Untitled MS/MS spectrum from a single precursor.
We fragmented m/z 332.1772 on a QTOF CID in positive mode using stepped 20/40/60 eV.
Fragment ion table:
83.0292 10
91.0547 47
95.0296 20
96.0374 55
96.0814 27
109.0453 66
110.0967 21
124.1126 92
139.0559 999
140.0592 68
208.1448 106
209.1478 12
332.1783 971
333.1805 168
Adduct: [M+H]+
Formula: C18H22FN3O2
Smiles: COc1ccc(Cc2noc(C34CCCN(CCC3)C4)n2)c(F)c1
Name: 5-{3-[(2-fluoro-4-methoxyphenyl)methyl]-1,2,4-oxadiazol-5-yl}-1-azabicyclo[3.3.1]nonane
